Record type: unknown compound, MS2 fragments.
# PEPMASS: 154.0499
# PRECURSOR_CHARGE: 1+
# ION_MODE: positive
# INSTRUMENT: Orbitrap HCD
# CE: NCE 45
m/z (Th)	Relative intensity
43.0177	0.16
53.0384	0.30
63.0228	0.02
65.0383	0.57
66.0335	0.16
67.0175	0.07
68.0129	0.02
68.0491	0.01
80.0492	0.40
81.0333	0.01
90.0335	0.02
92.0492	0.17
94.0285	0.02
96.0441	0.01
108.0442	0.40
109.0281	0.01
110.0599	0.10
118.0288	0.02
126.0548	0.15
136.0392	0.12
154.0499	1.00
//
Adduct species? [M+H]+. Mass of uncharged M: 153.0426. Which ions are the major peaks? 136.0392 C7H6NO2+; 126.0548 C6H8NO2+; 110.0599 C6H8NO+; 108.0442 C6H6NO+; 92.0492 C6H6N+; 80.0492 C5H6N+; 66.0335 C4H4N+. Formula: C7H7NO3. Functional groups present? carboxylic acid, pyridine. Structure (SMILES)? Cc1cc(=O)[nH]cc1C(=O)O.
